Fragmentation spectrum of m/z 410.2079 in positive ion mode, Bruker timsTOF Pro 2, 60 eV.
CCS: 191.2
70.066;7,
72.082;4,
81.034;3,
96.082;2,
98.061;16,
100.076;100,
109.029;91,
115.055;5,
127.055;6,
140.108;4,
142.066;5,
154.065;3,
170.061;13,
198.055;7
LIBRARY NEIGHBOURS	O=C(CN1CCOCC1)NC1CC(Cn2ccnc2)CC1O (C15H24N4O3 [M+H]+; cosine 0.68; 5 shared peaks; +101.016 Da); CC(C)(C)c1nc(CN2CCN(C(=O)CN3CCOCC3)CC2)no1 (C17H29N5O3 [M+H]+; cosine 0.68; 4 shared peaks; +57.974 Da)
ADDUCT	[M+H]+
CANDIDATE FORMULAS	C23H27N3O4 (+1.1 ppm), C22H30F2NO2P (+5.9 ppm), C16H32N3O7P (+6.9 ppm); 88 CHNOPSFCl formulas within 10 ppm
FORMULA	C23H27N3O4
FRAGMENTS	198.055 C12H8NO2+; 170.061 C11H8NO+; 109.029 C6H5O2+; 100.076 C5H10NO+; 98.061 C5H8NO+
DIAGNOSTIC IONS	100.076 = methylene-morpholinium
SMILES	N#Cc1cccc(OCc2ccoc2C(=O)N2CCCC(CN3CCOCC3)C2)c1
